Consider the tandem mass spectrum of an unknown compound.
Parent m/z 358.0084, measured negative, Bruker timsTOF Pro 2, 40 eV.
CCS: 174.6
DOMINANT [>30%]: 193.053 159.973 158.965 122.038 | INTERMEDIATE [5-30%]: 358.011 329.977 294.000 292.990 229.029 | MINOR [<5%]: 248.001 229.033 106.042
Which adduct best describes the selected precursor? [M-H]-. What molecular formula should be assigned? C15H15Cl2NO3S. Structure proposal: CCOc1ccc(C)cc1S(=O)(=O)Nc1cc(Cl)ccc1Cl.
